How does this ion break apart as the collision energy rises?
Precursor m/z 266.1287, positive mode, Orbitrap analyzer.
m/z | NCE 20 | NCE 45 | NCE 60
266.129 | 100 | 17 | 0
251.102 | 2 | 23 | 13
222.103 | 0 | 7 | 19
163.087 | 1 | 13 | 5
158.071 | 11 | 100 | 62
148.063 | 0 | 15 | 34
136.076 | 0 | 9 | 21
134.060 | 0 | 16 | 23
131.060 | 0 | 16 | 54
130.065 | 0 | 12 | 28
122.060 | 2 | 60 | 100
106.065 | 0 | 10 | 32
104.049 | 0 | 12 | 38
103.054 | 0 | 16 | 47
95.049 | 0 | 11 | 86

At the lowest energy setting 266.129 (C16H16N3O+) is the base peak; at the highest, 122.060 (C7H8NO+) is.
Adduct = [M+H]+
Fragments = 222.103 C14H12N3+; 158.071 C9H8N3+; 122.060 C7H8NO+; 106.065 C7H8N+; 104.049 C7H6N+; 95.049 C6H7O+
Formula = C16H15N3O
Smiles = N(c1ccc(OC)cc1)c1ccn(-c2ccccc2)n1
